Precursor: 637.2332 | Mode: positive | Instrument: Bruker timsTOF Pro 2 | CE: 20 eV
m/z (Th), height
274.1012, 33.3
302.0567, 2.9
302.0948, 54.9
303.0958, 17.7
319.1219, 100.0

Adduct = [2M+H]+
Formula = C15H15FN4O3
Precursor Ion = C30H31F2N8O6+
